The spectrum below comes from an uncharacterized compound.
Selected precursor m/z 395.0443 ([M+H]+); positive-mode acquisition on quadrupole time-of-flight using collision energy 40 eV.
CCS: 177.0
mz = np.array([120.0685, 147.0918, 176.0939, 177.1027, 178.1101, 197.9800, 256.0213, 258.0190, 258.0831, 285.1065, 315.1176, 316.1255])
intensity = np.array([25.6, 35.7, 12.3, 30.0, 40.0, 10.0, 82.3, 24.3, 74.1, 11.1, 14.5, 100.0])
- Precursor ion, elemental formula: C14H21BrFN2O3S+
- Main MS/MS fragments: 316.1255 C14H21FN2O3S+; 315.1176 C14H20FN2O3S+; 178.1101 C10H14N2O+; 177.1027 C10H13N2O+; 147.0918 C9H11N2+
- Which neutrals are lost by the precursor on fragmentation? Br (a bromine radical) to 316.1255; BrH (hydrogen bromide) to 315.1176
- Suggest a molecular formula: C14H20BrFN2O3S
- How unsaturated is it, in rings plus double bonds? 5
- Connectivity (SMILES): O=S(=O)(CCCCF)Nc1cc(N2CCOCC2)ccc1Br
